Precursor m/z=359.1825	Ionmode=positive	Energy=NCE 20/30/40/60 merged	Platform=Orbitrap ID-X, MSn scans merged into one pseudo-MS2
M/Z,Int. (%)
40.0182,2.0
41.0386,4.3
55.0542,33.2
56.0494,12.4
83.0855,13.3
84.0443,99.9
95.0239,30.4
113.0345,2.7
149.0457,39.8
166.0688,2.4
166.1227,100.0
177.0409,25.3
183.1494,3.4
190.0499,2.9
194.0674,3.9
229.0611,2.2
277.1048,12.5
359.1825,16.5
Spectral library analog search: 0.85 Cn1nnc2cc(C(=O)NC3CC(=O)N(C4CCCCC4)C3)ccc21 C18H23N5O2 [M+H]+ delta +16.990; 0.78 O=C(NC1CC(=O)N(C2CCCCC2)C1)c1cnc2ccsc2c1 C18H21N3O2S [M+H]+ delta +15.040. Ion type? [M+H]+. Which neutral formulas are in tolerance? C17H22N6O3 (-0.3 ppm), C25H26S (-0.8 ppm), C12H23ClN10O (+2.1 ppm), C17H25ClF2N4 (+4.6 ppm); 32 CHNOPSFCl formulas within 5 ppm. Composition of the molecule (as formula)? C17H22N6O3. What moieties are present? amide, lactam, pyrazole. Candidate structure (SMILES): O=C(Cn1ncn2nccc2c1=O)NC1CC(=O)N(C2CCCCC2)C1.
